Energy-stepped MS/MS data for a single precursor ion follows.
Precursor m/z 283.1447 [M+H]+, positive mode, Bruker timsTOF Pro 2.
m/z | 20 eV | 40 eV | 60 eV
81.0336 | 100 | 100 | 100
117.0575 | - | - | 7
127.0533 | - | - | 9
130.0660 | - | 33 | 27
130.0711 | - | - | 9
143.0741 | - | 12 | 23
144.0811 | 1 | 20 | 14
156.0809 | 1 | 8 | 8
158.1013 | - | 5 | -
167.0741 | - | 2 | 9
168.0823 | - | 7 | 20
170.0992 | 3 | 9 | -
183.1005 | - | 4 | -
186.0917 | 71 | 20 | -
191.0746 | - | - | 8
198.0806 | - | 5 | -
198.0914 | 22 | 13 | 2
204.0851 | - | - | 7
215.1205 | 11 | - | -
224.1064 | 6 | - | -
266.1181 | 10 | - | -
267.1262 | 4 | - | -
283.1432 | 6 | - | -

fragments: 266.1181 C17H16NO2+; 198.0914 C13H12NO+; 186.0917 C12H12NO+; 168.0823 C12H10N+; 144.0811 C10H10N+; 143.0741 C10H9N+; 130.0660 C9H8N+; 81.0336 C5H5O+
formula: C17H18N2O2
smiles: O=C(CCCc1c[nH]c2ccccc12)NCc1ccco1
